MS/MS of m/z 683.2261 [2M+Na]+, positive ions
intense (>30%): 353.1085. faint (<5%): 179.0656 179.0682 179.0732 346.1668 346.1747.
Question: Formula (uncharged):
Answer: C15H17F3N2O3
Question: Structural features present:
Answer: amide; tertiary amine; benzene ring; morpholine; pyrrolidine; trifluoromethyl
Question: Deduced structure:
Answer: CN1CCOC2CN(C(=O)c3ccccc3OC(F)(F)F)CC21
Question: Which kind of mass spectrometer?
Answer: Bruker timsTOF Pro 2
Question: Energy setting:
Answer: stepped 20/40/60 eV
Question: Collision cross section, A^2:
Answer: 250.1
